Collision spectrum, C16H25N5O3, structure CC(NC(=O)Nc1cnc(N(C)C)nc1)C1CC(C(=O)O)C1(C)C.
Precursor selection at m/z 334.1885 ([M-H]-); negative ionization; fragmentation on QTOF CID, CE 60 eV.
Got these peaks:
high [above 30% of base peak] at m/z 122.059 [C7H8NO-] 170.119 [C9H16NO2-].
mid [5-30%] at m/z 99.043 [C5H7O2-] 121.052 [C5H5N4-] 137.082 [C6H9N4-].
low [below 5%] at m/z 71.012 [C3H3O2-].
Ion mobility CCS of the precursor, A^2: 200.3
